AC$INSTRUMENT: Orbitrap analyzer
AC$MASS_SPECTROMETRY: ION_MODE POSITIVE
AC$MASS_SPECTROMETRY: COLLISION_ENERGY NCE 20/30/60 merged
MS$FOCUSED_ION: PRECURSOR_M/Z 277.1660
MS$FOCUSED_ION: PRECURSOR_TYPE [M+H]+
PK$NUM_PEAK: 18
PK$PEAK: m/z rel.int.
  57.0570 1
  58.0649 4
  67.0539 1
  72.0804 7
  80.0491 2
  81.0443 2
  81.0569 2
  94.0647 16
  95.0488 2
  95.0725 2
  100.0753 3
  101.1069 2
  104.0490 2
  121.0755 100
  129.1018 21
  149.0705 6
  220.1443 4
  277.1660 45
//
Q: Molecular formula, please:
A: C14H20N4O2
Q: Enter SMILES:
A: CC1CN(C(=O)C2CCCc3[nH]ncc32)CC(=O)N1C
